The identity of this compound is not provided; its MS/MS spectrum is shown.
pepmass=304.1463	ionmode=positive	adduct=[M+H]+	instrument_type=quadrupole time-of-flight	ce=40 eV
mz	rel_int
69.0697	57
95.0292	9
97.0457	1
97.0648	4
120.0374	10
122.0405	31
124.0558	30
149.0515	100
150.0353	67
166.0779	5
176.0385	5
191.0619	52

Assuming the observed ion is [M+H]+, M is 304.1463 - 1.0073 = 303.1390 Da.
Accurate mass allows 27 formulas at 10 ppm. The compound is C16H18FN3O2 (+2.4 ppm, 9 rings plus double bonds).
Formulas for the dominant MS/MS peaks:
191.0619 C10H8FN2O+, loss of C6H11NO
150.0353 C8H5FNO+, loss of C8H14N2O
149.0515 C8H6FN2+, loss of C8H13NO2
122.0405 C7H5FN+, loss of C9H14N2O2
69.0697 C5H9+, loss of C11H10FN3O2
Final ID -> Cc1nc(C(NC(=O)C2CCCC2)c2ccccc2F)no1 | C16H18FN3O2
